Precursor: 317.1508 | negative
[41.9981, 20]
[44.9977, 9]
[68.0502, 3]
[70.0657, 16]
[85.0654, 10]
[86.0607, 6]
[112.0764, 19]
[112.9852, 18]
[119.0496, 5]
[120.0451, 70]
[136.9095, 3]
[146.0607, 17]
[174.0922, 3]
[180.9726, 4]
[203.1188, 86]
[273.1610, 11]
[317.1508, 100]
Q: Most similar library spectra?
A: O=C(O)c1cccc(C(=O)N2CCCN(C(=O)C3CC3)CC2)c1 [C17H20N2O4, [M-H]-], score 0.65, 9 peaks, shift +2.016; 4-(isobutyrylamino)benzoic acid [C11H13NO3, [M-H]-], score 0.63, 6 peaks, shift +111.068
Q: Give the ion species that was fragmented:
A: [M-H]-
Q: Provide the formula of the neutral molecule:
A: C17H22N2O4
Q: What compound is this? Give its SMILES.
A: C(=O)(O)c1cccc(C(=O)N2CCCN(C(=O)C(C)C)CC2)c1
Q: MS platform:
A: Orbitrap ID-X
Q: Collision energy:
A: stepped or merged NCE 20/30/60
